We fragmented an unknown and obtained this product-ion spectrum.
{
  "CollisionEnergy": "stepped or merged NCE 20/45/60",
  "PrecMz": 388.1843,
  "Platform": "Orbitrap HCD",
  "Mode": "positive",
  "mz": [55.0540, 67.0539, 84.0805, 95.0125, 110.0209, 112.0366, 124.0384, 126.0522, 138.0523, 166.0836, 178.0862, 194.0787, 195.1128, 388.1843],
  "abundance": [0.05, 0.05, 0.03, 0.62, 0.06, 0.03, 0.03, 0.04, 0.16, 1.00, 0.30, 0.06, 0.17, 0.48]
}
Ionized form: [M+H]+
Monoisotopic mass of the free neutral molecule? 387.1770
Which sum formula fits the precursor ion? C18H25F3N3O3+
What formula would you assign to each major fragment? 178.0862 C10H12NO2+, 166.0836 C7H11F3N+, 95.0125 C5H3O2+
Annotate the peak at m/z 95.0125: C5H3O2+
From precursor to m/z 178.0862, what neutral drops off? C8H13F3N2O
Class-specific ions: 84.0805 = tetrahydropyridinium (piperidine type)
Give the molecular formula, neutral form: C18H24F3N3O3
What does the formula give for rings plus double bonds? 7
What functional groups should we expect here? amide; tertiary amine; piperidine; furan; trifluoromethyl
Connectivity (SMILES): O=C(NC1CCN(C(=O)c2ccoc2)CC1)C1CCCN(CC(F)(F)F)C1
